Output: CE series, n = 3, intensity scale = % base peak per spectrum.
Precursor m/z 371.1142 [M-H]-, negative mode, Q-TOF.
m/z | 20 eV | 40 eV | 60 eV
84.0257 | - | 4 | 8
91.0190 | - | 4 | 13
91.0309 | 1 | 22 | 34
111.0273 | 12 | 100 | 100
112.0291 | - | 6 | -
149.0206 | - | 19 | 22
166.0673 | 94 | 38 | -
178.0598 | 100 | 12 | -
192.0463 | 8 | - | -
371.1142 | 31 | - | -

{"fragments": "178.0598 C6H7F3N3-; 166.0673 C9H9FNO-; 91.0190 C6H3O-", "formula": "C16H16F4N4O2", "name": "3-[1-ethyl-5-(trifluoromethyl)-1H-pyrazol-4-yl]-1-[(4S)-8-fluoro-3,4-dihydro-2H-1-benzopyran-4-yl]urea", "smiles": "CCn1ncc(NC(=O)NC2CCOc3c(F)cccc32)c1C(F)(F)F"}
